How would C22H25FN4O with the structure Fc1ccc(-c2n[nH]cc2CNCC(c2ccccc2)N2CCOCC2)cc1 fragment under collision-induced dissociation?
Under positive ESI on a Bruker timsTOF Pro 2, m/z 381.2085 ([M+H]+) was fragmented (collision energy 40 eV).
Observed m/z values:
Large (>30%): m/z 175.067
Medium (5-30%): m/z 120.081, 148.056, 158.040, 187.067, 190.123, 265.115
Small (<5%): m/z 88.076, 105.071, 132.081
